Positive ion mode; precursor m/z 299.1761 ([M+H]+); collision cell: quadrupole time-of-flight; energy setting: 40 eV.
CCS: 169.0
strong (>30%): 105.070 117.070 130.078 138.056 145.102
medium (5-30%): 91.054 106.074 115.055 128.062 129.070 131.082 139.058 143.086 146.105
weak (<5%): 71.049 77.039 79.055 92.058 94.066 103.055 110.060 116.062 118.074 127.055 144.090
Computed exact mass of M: 298.1681. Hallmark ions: 91.054 = benzyl/tropylium. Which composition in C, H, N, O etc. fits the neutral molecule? C18H22N2O2. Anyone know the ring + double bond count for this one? 9. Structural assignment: N1(C(=O)c2cc(C(C)C)on2)CCCC1c1cccc(C)c1.
